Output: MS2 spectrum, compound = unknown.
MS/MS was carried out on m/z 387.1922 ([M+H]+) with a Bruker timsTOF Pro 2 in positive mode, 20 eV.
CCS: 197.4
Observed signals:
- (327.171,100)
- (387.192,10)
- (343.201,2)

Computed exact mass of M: 386.1842
Precursor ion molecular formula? C21H27N2O5+
Assign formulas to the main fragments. 327.171 C19H23N2O3+
m/z 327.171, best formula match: C19H23N2O3+
Which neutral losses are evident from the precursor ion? C2H4O2 (acetic acid) to 327.171
Assigned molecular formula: C21H26N2O5
rdbe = 10
Moieties: carboxylic acid; methoxy; tertiary amine; benzene ring
Predicted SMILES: COc1cc2c(cc1OC)C(CC(=O)O)N(Cc1noc3c1CCCC3)CC2
